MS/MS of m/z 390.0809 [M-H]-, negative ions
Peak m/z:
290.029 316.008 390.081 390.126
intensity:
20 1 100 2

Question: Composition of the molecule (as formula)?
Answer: C18H22BrN3O2
Question: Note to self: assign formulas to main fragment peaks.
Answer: 290.029 C13H13BrN3-
Question: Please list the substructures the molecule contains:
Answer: carbamate; benzene ring; piperidine; pyrrolidine; imidazole; aryl bromide
Question: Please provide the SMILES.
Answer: CC(C)(C)OC(=O)N1C2CCC(C2)C1c1nc2ccc(Br)cc2[nH]1
Question: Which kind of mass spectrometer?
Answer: Orbitrap ID-X
Question: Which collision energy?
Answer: NCE 20
